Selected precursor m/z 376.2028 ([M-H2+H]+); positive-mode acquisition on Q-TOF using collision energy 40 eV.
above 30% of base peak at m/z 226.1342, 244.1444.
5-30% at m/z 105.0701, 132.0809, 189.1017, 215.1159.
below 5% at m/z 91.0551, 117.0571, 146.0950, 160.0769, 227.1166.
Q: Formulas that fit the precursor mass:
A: C23H27N3O2 (+2.2 ppm), C10H29F2N9O2S (-5.6 ppm), C18H25F2N7 (-7.4 ppm); 44 CHNOPSFCl formulas within 10 ppm
Q: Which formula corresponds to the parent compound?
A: C23H27N3O2
Q: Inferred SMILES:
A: c1cccc(CCC(=O)N2CCC(NC(=O)c3ccc4c(n3)CCCC4)C2)c1
